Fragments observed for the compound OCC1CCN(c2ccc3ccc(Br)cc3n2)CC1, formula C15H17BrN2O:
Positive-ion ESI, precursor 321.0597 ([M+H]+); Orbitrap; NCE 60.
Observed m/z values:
strong (>30%): 234.9865 [C10H8BrN2+]
medium (5-30%): 69.0697 [C5H9+] 79.0541 [C6H7+] 81.0697 [C6H9+] 205.9599 [C9H5BrN+] 222.9864 [C9H8BrN2+] 223.9706 249.0020 [C11H10BrN2+] 275.0177 [C13H12BrN2+] 319.0438 321.0593 [C15H18BrN2O+]
weak (<5%): 246.9863 [C11H8BrN2+] 261.0020 [C12H10BrN2+] 273.0022 [C13H10BrN2+] 301.0330 303.0491 [C15H16BrN2+]
